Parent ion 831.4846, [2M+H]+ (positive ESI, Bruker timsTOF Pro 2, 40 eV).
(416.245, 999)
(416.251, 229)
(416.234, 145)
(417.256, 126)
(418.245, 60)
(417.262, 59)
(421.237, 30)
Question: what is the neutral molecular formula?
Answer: C22H30FN5O2
